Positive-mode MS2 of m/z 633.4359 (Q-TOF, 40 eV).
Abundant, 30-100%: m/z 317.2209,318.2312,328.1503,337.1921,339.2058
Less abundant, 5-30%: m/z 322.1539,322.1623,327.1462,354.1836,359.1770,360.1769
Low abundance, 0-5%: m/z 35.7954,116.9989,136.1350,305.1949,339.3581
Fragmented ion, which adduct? [2M+H]+. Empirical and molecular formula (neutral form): C19H28N2O2. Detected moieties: alcohol, urea, benzene ring, pyrrolidine. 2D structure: Cc1ccccc1CC1CCCN1C(=O)NC1CCC(O)CC1. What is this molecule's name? 2-[(2-methylphenyl)methyl]-N-[(1r,4r)-4-hydroxycyclohexyl]pyrrolidine-1-carboxamide.
